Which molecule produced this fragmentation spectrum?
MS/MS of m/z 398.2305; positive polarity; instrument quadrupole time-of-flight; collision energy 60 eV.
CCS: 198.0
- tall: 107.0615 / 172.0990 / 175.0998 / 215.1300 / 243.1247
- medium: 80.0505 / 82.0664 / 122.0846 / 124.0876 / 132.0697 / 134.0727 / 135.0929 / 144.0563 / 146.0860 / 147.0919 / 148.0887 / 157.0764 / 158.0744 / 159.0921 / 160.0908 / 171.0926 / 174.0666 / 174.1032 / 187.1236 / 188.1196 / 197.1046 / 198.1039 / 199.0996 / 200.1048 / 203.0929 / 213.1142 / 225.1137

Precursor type [M+H]+; M(neutral) = 398.2305 - 1.0073 = 397.2232 Da.
Entry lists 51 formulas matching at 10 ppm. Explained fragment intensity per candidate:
C17H28FN7O3 -1.4 ppm, 83%
C20H27N7O2 +1.5 ppm, 96%
C18H32N5O3P -2.7 ppm, 81%
C19H31N3O6 +4.9 ppm, 85%
Since C20H27N7O2 explains more fragment intensity than any rival, it was chosen (+1.5 ppm, RDBE 11).
Main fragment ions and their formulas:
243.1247 C13H15N4O+, loss of C7H13N3O
215.1300 C12H15N4+, loss of C8H13N3O2
188.1196 C11H14N3+, loss of C9H14N4O2
175.0998 C9H11N4+, loss of C11H17N3O2
107.0615 C6H7N2+, loss of C14H21N5O2
Substructures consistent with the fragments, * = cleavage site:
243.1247 *C(=O)c1cn(-c2nc(C)cc(C)n2)nc1C(C)C
215.1300 *c1cn(-c2nc(C)cc(C)n2)nc1C(C)C
175.0998 *c1cn(-c2nc(C)cc(C)n2)nc1*
107.0615 *c1nc(C)cc(C)n1
The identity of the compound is Cc1cc(C)nc(-n2cc(C(=O)N3CCC4C(C3)NC(=O)N4C)c(C(C)C)n2)n1, formula C20H27N7O2.
